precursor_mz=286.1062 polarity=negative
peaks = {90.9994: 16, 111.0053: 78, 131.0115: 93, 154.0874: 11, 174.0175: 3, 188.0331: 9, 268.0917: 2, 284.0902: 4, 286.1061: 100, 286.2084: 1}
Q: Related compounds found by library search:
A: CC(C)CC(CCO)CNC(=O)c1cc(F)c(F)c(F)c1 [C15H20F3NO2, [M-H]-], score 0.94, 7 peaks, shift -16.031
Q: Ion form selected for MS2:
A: [M-H]-
Q: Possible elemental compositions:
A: C14H16F3NO2 (+0.6 ppm), C11H18ClN5O2 (-5.0 ppm), C8H21N3O6S (-5.7 ppm), C12H15F6N (+9.1 ppm), C10H12F3N7 (+9.9 ppm); 31 CHNOPSFCl formulas within 10 ppm
Q: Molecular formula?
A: C14H16F3NO2
Q: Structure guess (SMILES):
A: O=C(NCC(O)C1CCCC1)c1cc(F)c(F)c(F)c1
Q: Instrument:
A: Bruker timsTOF Pro 2
Q: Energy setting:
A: stepped 20/40/60 eV
Q: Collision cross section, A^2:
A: 163.1
